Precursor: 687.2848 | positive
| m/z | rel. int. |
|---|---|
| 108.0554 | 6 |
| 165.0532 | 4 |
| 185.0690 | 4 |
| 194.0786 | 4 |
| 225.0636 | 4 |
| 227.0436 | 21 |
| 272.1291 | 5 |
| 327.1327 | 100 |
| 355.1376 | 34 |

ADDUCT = [2M+Na]+
FORMULA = C16H20N4O4
FRAGMENTS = 355.1376 C16H20N4NaO4+, 165.0532 C7H10NaO3+
GROUPS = amide, methoxy, benzene ring
SMILES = c1c(NC(=O)COCC2CCCO2)nnn1-c1cccc(OC)c1
INSTRUMENT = Bruker timsTOF Pro 2
COLLISION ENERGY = 60 eV
CCS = 265.4
